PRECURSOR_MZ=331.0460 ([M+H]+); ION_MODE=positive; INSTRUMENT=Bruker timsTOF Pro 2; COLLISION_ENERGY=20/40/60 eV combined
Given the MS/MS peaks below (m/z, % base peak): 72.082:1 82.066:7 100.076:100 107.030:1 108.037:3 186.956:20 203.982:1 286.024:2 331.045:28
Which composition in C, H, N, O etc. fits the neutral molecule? C13H16BrFN2O2. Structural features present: amide, secondary amine, benzene ring, morpholine, aryl fluoride, aryl bromide. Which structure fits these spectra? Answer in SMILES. C(NC(=O)C1NCCOC1C)c1ccc(F)cc1Br.
